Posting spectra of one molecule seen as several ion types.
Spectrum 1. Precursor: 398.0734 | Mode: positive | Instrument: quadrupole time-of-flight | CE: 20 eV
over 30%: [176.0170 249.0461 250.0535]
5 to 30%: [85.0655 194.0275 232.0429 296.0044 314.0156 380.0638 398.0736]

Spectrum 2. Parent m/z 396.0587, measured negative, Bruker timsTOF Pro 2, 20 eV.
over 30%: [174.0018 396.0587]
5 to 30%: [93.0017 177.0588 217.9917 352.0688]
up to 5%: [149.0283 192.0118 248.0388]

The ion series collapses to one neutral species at 397.0661 from 398.0734 as [M+H]+; 397.0660 from 396.0587 as [M-H]-.
formula: C17H19NO6S2
fragments: from the [M+H]+ precursor, 314.0156 C12H12NO5S2+; 250.0535 C12H12NO3S+; 194.0275 C9H8NO2S+; 176.0170 C9H6NOS+; 85.0655 C5H9O+
smiles: CC(C(=O)Nc1ccc2sc(C(=O)O)cc2c1)S(=O)(=O)C1CCOCC1
